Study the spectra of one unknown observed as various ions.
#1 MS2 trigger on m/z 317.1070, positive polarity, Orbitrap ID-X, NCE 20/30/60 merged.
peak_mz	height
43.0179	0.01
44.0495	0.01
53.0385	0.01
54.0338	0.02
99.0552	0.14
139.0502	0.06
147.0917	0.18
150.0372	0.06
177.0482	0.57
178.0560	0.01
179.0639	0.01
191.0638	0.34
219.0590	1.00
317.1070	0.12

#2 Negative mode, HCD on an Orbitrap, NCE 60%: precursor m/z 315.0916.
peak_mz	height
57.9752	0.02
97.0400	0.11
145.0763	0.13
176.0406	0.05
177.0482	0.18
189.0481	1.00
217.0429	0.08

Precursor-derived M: 316.0997 from 317.1070 as [M+H]+, 316.0989 from 315.0916 as [M-H]-.
1. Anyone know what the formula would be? C15H16N4O2S
2. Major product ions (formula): from the [M-H]- precursor, 217.0429 C11H9N2OS-, 189.0481 C10H9N2S-, 177.0482 C9H9N2S-, 145.0763 C9H9N2-, 97.0400 C4H5N2O-
3. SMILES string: n1c(SCC(=O)Nc2cc(C)on2)[nH]c2cc(C)c(C)cc12
4. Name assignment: 2-[(5,6-dimethyl-1H-benzimidazol-2-yl)sulfanyl]-N-(5-methyl-1,2-oxazol-3-yl)acetamide
